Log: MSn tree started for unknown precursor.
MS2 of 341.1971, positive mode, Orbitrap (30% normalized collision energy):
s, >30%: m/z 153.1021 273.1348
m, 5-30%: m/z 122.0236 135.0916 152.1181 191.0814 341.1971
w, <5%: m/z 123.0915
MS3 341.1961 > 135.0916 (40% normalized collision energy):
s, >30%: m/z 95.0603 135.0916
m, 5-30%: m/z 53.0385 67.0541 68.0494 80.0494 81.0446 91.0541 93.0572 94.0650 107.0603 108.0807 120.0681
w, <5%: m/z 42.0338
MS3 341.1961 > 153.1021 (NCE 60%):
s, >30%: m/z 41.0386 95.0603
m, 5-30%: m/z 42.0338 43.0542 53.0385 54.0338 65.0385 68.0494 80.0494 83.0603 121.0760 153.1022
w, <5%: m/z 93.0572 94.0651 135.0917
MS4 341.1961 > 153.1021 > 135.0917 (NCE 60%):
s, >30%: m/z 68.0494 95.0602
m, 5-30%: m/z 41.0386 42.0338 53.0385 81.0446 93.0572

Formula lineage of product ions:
C19H25N4O2+ -(C11H14N2O2)-> C8H11N2+
Adduct	[M+H]+
Formula	C19H24N4O2
Smiles	Cc1cnn(CC2CN(C(=O)c3ccc(OC4CCCC4)nc3)C2)c1
